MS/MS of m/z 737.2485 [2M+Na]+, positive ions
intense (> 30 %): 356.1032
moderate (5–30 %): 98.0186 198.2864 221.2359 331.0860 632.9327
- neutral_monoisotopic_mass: 357.1289
- Neutral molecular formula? C19H17F2N3O2
- Precursor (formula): C38H34F4N6NaO4+
- Instrument: Bruker timsTOF Pro 2
- Which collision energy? 20 eV
- Collision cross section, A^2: 245.1
